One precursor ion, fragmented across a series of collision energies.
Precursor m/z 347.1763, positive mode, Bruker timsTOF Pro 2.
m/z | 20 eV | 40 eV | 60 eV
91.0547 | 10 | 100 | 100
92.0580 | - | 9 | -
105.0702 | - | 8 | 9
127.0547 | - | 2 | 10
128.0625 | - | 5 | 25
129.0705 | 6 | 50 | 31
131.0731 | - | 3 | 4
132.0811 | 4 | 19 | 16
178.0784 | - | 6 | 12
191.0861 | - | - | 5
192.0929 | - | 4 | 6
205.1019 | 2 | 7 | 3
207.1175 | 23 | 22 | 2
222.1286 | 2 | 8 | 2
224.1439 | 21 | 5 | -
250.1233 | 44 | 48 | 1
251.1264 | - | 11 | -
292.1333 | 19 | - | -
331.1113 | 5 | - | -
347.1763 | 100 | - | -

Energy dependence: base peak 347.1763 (C22H23N2O2+) at low CE -> 91.0547 (C7H7+) at high CE.
ADDUCT: [M+H]+
FRAGMENTS: 292.1333 C19H18NO2+; 250.1233 C17H16NO+; 224.1439 C16H18N+; 207.1175 C16H15+; 178.0784 C14H10+; 132.0811 C9H10N+; 129.0705 C10H9+; 128.0625 C10H8+
FORMULA: C22H22N2O2
SMILES: C#CCNC(=O)CC(=O)N1CCc2ccccc2C1Cc1ccccc1
